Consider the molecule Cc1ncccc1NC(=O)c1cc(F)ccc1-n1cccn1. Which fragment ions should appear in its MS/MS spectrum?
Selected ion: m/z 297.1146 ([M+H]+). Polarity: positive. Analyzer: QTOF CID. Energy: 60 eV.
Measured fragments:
94.023	4	C6H3F+
95.030	10	C6H4F+
100.019	5
107.030	59	C7H4F+
108.027	21	C6H3FN+
109.077	8
110.041	4	C6H5FN+
120.026	14	C7H3FN+
122.017	7
122.041	4	C7H5FN+
133.043	4
134.041	100
146.041	10	C9H5FN+
160.044	7	C9H5FN2+
161.052	5	C9H6FN2+
162.036	22
163.032	20
171.036	11	C10H4FN2+
189.047	37	C10H6FN2O+
CCS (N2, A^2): 166.9
